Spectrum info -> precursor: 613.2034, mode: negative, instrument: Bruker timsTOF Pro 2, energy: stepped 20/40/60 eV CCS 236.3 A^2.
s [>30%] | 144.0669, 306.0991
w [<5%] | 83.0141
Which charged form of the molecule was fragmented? [2M-H]-. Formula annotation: C15H17NO6. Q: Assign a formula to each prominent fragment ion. 306.0991 C15H16NO6-, 144.0669 C6H10NO3-. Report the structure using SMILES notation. C1OCCN(C(=O)Cc2ccc3c(c2)OCO3)C1CC(=O)O.
